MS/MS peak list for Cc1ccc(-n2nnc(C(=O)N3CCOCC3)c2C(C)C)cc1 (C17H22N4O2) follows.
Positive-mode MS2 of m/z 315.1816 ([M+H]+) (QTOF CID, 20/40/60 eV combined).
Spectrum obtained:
strong (>30%): 160.1127 118.0654 200.1076 91.0545 157.0886 228.1138 172.1123
medium (5-30%): 315.1820 156.0814 114.0552 202.1230
CCS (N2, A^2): 176.7
